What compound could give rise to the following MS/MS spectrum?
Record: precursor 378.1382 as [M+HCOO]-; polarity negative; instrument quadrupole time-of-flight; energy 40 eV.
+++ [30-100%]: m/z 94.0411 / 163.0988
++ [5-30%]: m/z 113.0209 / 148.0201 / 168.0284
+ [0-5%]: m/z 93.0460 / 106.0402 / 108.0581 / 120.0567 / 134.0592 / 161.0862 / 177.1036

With [M+HCOO]- as the ion type, we get M = 378.1382 - 44.9982 = 333.1400.
Of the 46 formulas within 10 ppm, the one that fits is C16H17F2N5O (-0.4 ppm, RDBE 10).
Assign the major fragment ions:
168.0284 C8H4F2NO-, loss of C9H14N4O2
163.0988 C8H11N4-, loss of C9H7F2NO3
148.0201 C8H3FNO-, loss of C9H15FN4O2
134.0592 C8H8NO-, loss of C9H10F2N4O2
120.0567 C6H6N3-, loss of C11H12F2N2O3
113.0209 C6H3F2-, loss of C11H15N5O3
94.0411 C4H4N3-, loss of C13H14F2N2O3
In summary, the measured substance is O=C(NCc1cc(F)ccc1F)N1CCN(c2cccnn2)CC1, of composition C16H17F2N5O.
